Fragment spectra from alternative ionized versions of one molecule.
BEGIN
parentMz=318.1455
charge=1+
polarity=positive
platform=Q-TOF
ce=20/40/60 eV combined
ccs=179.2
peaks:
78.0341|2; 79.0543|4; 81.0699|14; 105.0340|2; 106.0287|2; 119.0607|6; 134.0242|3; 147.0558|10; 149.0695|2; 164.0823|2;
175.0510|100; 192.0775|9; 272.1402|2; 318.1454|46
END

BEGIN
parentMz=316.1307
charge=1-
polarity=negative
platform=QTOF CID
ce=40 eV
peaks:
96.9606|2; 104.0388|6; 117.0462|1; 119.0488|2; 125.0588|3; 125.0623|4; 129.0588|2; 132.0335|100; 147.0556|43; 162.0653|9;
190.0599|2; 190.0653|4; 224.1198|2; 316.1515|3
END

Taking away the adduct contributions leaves 317.1382 from 318.1455 as [M+H]+; 317.1380 from 316.1307 as [M-H]-.
Formula	C16H19N3O4
Fragments	from the [M-H]- precursor, 162.0653 C8H8N3O-; 147.0556 C8H7N2O-; 132.0335 C7H4N2O-; 125.0623 C7H9O2-; 104.0388 C6H4N2-
Smiles	N(C(=O)c1cn(C)nc1-c1ccco1)C1CCC(C(=O)O)CC1
Name	4-[3-(furan-2-yl)-1-methyl-1H-pyrazole-4-amido]cyclohexane-1-carboxylic acid
